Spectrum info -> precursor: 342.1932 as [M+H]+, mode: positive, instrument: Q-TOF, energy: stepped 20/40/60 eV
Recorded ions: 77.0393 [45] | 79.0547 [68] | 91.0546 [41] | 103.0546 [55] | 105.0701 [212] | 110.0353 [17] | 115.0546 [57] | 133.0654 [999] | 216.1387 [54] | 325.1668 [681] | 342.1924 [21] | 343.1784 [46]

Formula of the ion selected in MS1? C18H24N5O2+
Assignment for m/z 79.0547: C6H7+
Neutral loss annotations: H3N (ammonia) to 325.1668
Give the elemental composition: C18H23N5O2
RDBE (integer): 10
Which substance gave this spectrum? 5-amino-1-[1-(2-ethylbenzoyl)piperidin-4-yl]-1H-imidazole-4-carboxamide
Predicted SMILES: c1(C(=O)N2CCC(n3cnc(C(N)=O)c3N)CC2)ccccc1CC
